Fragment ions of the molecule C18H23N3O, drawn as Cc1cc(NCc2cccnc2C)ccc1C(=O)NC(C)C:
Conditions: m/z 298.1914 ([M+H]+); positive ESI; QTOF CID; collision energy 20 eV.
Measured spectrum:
m/z (Th)	Abundance	annotation
106.0659	65	C7H8N+
134.0610	2	C8H8NO+
193.1344	35	C11H17N2O+
213.1392	5	C14H17N2+
239.1181	100	C15H15N2O+
298.1917	42	C18H24N3O+
Ion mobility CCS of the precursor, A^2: 184.2
